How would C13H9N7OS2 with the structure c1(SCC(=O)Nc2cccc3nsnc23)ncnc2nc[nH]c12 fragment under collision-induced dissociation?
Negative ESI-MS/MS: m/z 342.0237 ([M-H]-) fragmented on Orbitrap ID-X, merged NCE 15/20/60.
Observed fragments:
peaks = {117.020: 22, 118.040: 2, 119.035: 40, 123.001: 2, 150.012: 14, 163.007: 7, 191.002: 100, 342.023: 9}
